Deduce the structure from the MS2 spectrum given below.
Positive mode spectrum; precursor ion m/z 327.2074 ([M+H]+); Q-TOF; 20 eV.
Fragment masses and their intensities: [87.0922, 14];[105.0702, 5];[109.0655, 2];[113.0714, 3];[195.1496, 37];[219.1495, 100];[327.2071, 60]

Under [M+H]+, neutral M equals 327.2074 - 1.0073 = 326.2001 Da.
10 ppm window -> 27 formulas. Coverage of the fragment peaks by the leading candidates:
C17H27FN2O3 -1.4 ppm, 100%
C20H26N2O2 +2.1 ppm, 100%
C13H23FN8O +6.9 ppm, 100%
C17H30N2O2S -8.2 ppm, 100%
Coverage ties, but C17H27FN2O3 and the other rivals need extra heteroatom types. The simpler C20H26N2O2 is right (+2.1 ppm; RDBE 9).
Product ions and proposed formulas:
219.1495 C13H19N2O+, loss of C7H8O
195.1496 C11H19N2O+, loss of C9H8O
113.0714 C5H9N2O+, loss of C15H18O
105.0702 C8H9+, loss of C12H18N2O2
87.0922 C4H11N2+, loss of C16H16O2
Pieces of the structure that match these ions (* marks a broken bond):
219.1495 *N1CCN(C(=O)Cc2ccc(C)cc2)CC1
195.1496 *N1CCN(C(=O)CC2C=CCC2)CC1
105.0702 *Cc1ccc(C)cc1
87.0922 *N1CCN(*)CC1
Annotation: Cc1ccc(CC(=O)N2CCN(C(=O)CC3C=CCC3)CC2)cc1, C20H26N2O2
